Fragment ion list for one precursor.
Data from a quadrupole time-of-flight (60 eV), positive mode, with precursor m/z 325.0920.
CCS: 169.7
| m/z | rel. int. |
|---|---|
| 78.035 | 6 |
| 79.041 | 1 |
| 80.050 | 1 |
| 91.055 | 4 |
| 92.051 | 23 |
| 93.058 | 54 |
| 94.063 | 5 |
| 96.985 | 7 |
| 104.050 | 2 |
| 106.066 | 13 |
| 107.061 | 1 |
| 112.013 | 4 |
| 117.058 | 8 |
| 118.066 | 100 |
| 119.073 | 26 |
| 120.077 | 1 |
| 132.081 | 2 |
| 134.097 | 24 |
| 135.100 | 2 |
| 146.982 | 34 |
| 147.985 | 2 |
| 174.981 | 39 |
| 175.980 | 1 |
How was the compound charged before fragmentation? [M+H]+. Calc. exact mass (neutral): 324.0841. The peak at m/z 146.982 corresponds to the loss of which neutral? C10H14N2O. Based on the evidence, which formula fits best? C16H15ClF2N2O. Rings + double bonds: 9. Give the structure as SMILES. CC(C)C(NC(=O)c1cc(F)c(F)cc1Cl)c1ccccn1. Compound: 2-chloro-4,5-difluoro-N-[2-methyl-1-(pyridin-2-yl)propyl]benzamide.
